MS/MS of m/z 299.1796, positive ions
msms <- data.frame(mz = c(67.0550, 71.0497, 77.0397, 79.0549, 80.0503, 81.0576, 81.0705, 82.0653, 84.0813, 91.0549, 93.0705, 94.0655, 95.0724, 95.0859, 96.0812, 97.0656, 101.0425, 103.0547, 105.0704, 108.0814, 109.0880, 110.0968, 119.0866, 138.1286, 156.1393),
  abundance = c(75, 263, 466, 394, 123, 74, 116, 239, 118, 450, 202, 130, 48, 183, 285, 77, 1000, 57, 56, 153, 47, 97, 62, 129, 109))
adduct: [M+H]+
formula: C15H26N2O2S
fragments: 101.0425 C5H9S+; 96.0812 C6H10N+; 93.0705 C7H9+; 91.0549 C7H7+; 82.0653 C5H8N+; 79.0549 C6H7+; 77.0397 C6H5+; 71.0497 C4H7O+
rdbe: 4
smiles: O=C(NCC1CCCS1)N1CCC(C2CCCO2)CC1
name: 4-(oxolan-2-yl)-N-[(thiolan-2-yl)methyl]piperidine-1-carboxamide
instrument: Bruker timsTOF Pro 2
collision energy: 60 eV
ccs: 173.1
